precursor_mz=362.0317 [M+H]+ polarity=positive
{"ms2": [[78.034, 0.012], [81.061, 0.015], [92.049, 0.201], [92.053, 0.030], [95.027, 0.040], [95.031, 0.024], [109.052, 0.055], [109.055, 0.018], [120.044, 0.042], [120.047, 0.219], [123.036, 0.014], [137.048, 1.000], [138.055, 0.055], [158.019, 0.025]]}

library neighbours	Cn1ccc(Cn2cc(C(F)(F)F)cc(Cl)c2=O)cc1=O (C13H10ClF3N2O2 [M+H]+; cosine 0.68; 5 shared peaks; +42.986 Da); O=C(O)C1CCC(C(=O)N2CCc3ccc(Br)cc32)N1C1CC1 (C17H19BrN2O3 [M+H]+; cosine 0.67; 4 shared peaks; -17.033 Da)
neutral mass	361.0232
formula	C14H10F3NO5S
fragments	138.055 C7H8NO2+, 109.052 C6H7NO+, 92.049 C6H6N+
rdbe	9
smiles	O=C(O)c1cccc(NS(=O)(=O)c2ccccc2OC(F)(F)F)c1
name	3-[2-(trifluoromethoxy)benzenesulfonamido]benzoic acid
instrument	Bruker timsTOF Pro 2
collision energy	stepped 20/40/60 eV
